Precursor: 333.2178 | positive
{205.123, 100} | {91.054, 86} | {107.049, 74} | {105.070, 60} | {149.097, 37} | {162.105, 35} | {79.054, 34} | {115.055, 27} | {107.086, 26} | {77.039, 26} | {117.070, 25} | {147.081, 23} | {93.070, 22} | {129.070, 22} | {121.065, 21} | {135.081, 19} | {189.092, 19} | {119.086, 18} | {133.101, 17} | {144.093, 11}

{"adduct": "[M+H]+", "formula": "C19H28N2O3", "fragments": "205.123 C13H17O2+, 162.105 C11H14O+, 117.070 C9H9+, 115.055 C9H7+, 107.086 C8H11+, 105.070 C8H9+, 91.054 C7H7+, 77.039 C6H5+", "rdbe": "7", "smiles": "CC(C)c1cc(C(=O)NC2CCC(=O)N(C)C2)c(O)c(C(C)C)c1", "name": "2-hydroxy-N-(1-methyl-6-oxopiperidin-3-yl)-3,5-bis(propan-2-yl)benzamide", "instrument": "Bruker timsTOF Pro 2", "collision_energy": "60 eV", "ccs": "193.4"}
